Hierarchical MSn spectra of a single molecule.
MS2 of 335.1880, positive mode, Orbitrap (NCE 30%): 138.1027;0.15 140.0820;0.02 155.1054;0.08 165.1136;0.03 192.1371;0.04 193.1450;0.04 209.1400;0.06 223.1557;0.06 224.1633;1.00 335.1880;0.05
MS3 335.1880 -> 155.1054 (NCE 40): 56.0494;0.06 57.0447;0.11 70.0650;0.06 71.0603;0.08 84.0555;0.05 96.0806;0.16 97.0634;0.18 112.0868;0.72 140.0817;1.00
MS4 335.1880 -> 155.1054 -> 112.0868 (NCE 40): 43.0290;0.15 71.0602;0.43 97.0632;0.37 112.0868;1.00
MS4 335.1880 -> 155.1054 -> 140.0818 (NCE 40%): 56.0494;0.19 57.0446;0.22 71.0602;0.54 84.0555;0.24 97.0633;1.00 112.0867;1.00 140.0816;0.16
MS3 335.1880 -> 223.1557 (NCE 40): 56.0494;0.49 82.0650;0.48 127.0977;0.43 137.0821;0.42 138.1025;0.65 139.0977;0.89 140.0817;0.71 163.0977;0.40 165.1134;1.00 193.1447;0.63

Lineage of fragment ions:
C17H24FN4O2+ -(C6H5FO)-> C11H19N4O+
Q: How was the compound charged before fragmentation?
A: [M+H]+
Q: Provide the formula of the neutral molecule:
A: C17H23FN4O2
Q: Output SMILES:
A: COC1CCN(c2nnc(C(C)Oc3ccccc3F)n2C)CC1
